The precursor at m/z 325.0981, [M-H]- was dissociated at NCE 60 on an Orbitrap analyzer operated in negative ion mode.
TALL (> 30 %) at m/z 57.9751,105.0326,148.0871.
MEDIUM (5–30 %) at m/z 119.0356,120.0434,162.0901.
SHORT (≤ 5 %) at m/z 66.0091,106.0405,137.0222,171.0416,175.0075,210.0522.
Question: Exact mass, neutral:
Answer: 326.1062
Question: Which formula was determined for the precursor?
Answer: C14H13N8S-
Question: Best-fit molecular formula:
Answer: C14H14N8S
Question: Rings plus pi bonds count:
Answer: 12
Question: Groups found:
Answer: pyrazole
Question: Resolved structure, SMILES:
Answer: CC(C)Cc1cc(-c2nn3c(-c4cnccn4)nnc3s2)n[nH]1
